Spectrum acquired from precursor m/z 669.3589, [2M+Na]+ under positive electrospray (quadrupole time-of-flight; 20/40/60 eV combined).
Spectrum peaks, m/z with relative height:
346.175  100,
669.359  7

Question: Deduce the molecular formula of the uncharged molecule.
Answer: C16H25N3O4
